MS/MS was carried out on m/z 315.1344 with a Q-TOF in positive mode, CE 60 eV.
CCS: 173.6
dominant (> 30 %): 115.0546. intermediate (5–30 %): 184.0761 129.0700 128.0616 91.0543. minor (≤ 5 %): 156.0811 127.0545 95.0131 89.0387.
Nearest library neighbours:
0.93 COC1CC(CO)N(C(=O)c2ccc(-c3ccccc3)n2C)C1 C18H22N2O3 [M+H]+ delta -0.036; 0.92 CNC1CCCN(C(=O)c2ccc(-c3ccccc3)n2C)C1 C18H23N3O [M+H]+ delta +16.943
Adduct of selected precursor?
[M+H]+
Empirical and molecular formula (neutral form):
C17H18N2O4
Deduce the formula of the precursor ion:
C17H19N2O4+
Formula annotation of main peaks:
184.0761 C12H10NO+
Predicted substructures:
carboxylic acid; amide; benzene ring; morpholine
Annotated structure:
c1ccccc1-c1ccc(C(=O)N2CCOC(C(=O)O)C2)n1C
